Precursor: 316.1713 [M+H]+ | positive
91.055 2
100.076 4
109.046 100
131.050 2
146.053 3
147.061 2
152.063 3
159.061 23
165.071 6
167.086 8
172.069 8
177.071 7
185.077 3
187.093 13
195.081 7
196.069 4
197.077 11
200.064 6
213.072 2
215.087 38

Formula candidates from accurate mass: C10H24F2N5O2P (+1.4 ppm), C19H22FNO2 (+1.8 ppm), C12H27F2N3S2 (+8.2 ppm), C14H20F3N5 (-9.7 ppm); 27 CHNOPSFCl formulas within 10 ppm. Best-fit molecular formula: C19H22FNO2. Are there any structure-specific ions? 109.046 = fluorobenzyl. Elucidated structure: OCC1CCCN1Cc1cccc(OCc2ccccc2F)c1. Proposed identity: [(2R)-1-({3-[(2-fluorophenyl)methoxy]phenyl}methyl)pyrrolidin-2-yl]methanol. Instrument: Bruker timsTOF Pro 2. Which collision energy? 40 eV. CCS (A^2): 171.9.
